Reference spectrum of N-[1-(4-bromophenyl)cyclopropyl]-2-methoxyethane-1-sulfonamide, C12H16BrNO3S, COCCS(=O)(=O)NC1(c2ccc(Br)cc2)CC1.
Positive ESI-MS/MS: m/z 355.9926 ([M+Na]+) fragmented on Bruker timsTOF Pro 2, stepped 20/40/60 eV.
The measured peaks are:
90.048(11),91.055(6),115.056(41),116.063(72),130.067(12),210.979(6),212.990(8),212.997(33),355.993(100)
